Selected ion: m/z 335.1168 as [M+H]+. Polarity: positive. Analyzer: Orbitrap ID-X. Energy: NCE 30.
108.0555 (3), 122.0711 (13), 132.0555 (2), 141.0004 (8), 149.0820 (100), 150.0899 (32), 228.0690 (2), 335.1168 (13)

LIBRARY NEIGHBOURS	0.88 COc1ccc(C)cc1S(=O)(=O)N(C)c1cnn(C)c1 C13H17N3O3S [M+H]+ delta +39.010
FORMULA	C15H18N4O3S
FRAGMENTS	150.0899 C7H10N4+, 149.0820 C7H9N4+, 141.0004 C6H5O2S+, 122.0711 C6H8N3+
SMILES	c1ccc(S(=O)(=O)NCCn2ccn3nccc23)c(OCC)c1
